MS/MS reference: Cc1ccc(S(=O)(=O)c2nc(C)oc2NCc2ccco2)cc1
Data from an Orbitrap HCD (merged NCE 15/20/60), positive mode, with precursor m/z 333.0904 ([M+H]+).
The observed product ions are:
# SMALL
44.9791	78.0460 [C6H6+]	91.0538 [C7H7+]	105.0443	151.0498
# MEDIUM
53.0383 [C4H5+]	67.0538	95.0487	111.0259 [C6H7S+]
# LARGE
81.0331 [C5H5O+]	139.0207 [C7H7OS+]
